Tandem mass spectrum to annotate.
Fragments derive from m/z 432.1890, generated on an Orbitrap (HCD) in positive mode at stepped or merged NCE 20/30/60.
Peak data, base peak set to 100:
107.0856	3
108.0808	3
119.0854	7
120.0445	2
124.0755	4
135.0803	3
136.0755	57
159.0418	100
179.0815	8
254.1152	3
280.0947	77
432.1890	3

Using [M+H]+, the arithmetic 432.1890 - 1.0073 gives 431.1817 Da for M.
Mass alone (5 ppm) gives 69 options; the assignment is C23H24F3N3O2, error -0.8 ppm, RDBE 12.
The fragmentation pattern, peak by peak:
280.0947 C15H13F3NO+, loss of C8H12N2O
179.0815 C9H11N2O2+, loss of C14H14F3N
159.0418 C8H6F3+, loss of C15H19N3O2
136.0755 C8H10NO+, loss of C15H15F3N2O
124.0755 C7H10NO+, loss of C16H15F3N2O
108.0808 C7H10N+, loss of C16H15F3N2O2
Annotated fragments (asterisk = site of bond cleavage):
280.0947 *C(=O)c1c(C)cn(Cc2ccc(C(F)(F)F)cc2)c1C
179.0815 *C(=O)NCc1c(C)cc(C)[nH]c1=O
159.0418 *Cc1ccc(C(F)(F)F)cc1
136.0755 *Cc1c(C)cc(C)[nH]c1=O
Best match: DM-01 (C23H24F3N3O2), SMILES Cc1cc(C)c(CNC(=O)c2c(C)cn(Cc3ccc(C(F)(F)F)cc3)c2C)c(=O)[nH]1
